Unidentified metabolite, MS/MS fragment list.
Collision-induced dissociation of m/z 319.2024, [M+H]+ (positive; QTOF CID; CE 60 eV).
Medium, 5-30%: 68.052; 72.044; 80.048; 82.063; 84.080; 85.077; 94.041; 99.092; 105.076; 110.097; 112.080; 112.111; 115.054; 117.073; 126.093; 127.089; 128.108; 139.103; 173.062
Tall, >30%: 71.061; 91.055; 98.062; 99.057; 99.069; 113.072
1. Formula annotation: C18H26N2O3
2. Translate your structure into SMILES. CCCCC1C(=O)NCCN1C(=O)C(C)Oc1cccc(C)c1
